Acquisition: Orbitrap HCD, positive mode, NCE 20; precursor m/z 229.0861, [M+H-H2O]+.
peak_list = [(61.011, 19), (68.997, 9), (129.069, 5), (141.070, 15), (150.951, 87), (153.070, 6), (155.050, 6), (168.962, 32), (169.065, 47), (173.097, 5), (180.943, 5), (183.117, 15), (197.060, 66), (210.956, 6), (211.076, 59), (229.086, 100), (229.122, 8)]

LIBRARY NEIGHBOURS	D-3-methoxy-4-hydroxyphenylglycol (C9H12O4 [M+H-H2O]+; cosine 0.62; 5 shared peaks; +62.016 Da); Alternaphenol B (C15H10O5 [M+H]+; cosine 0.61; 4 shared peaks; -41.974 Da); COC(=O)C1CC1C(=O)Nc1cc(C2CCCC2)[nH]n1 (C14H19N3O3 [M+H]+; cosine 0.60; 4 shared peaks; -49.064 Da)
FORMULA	C14H14O4
SMILES	COC1=CC(=O)OC(C=Cc2ccccc2)C1O
